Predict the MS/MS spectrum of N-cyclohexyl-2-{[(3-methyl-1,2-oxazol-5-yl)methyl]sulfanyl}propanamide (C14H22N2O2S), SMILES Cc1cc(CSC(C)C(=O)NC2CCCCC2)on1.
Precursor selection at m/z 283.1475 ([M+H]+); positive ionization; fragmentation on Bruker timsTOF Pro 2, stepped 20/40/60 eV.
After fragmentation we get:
strong (>30%): 156.048 [C7H10NOS+] 96.045 [C5H6NO+] 201.070 [C8H13N2O2S+] 184.043 [C8H10NO2S+] 283.148 [C14H23N2O2S+]
medium (5-30%): 100.112 [C6H14N+] 82.065 [C5H8N+] 87.026 [C4H7S+] 128.017 [C5H6NOS+] 83.086 [C6H11+] 128.053 [C6H10NS+] 115.022 [C5H7OS+] 158.045
